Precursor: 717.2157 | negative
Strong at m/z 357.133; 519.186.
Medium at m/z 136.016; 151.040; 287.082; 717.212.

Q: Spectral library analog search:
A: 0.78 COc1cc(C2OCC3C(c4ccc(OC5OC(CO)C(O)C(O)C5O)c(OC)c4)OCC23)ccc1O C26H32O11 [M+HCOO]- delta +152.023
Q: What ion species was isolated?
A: [M+Cl]-
Q: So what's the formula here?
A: C32H42O16
Q: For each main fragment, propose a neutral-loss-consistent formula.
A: 519.186 C26H31O11-; 151.040 C8H7O3-
Q: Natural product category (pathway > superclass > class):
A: Shikimates and Phenylpropanoids / Lignans
Q: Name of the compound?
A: Pinoresinol diglucoside
Q: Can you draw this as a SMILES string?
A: COc1cc(C2OCC3C(c4ccc(OC5OC(CO)C(O)C(O)C5O)c(OC)c4)OCC23)ccc1OC1OC(CO)C(O)C(O)C1O
Q: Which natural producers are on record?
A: Eucommia ulmoides, Sedum sarmentosum and 1 more
Q: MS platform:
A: Orbitrap ID-X
Q: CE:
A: NCE 20/30/60 merged
